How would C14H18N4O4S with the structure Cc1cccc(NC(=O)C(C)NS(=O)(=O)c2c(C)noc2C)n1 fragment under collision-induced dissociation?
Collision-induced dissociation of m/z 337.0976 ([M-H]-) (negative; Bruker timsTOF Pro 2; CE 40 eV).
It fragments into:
79.9815:4[H2NO2S-] 96.0454:8[C5H6NO-] 107.0622:100[C6H7N2-] 123.0567:9[C6H7N2O-] 160.0068:4[C5H6NO3S-] 175.0186:18[C5H7N2O3S-] 178.0986:35[C9H12N3O-] 201.0343:6[C7H9N2O3S-]
